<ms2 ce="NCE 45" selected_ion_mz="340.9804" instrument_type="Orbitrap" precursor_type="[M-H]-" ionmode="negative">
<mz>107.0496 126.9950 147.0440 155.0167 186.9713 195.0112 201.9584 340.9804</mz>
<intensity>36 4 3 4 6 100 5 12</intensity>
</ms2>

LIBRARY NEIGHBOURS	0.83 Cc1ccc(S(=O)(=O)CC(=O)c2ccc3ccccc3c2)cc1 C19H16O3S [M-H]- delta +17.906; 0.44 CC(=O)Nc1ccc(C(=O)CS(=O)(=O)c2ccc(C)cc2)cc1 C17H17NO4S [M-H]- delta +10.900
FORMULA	C15H12Cl2O3S
SMILES	Cc1ccc(S(=O)(=O)CC(=O)c2ccc(Cl)c(Cl)c2)cc1
NAME	1-(3,4-dichlorophenyl)-2-[(4-methylphenyl)sulfonyl]ethanone
